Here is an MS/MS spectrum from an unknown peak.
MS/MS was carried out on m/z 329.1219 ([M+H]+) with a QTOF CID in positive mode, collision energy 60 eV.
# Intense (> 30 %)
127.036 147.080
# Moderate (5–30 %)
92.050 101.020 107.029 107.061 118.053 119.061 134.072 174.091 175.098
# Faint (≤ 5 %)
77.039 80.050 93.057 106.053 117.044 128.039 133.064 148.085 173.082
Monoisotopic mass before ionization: 328.1136. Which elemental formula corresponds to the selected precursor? C17H15F2N4O+. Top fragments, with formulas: 175.098 C9H11N4+; 173.082 C9H9N4+; 127.036 C7H5F2+; 107.029 C7H4F+; 92.050 C6H6N+. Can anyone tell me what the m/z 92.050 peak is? C6H6N+. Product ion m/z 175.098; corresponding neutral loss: C8H4F2O. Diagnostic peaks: 77.039 = phenyl. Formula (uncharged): C17H14F2N4O. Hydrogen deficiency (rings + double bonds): 12. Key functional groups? amide, benzene ring, aryl fluoride. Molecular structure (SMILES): Cc1nc(-c2cccc(NC(=O)Cc3cc(F)ccc3F)c2)n[nH]1. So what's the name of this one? 2-(2,5-difluorophenyl)-N-[3-(5-methyl-1H-1,2,4-triazol-3-yl)phenyl]acetamide.
